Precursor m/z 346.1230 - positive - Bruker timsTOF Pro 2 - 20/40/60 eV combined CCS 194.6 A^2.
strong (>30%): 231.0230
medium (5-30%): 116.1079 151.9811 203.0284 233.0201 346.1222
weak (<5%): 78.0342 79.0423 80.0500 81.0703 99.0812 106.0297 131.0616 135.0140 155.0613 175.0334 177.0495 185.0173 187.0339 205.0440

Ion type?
[M+H]+
Neutral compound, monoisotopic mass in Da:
345.1147
Deduce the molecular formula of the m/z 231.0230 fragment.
C11H7N2O2S+
If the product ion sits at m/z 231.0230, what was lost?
C6H13NO
Give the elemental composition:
C17H19N3O3S
Double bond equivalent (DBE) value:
10
Which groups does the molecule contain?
amide, pyridine, thiophene
Connectivity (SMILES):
N(C(=O)c1ccncc1)c1ccsc1C(=O)NCC1CCCCO1
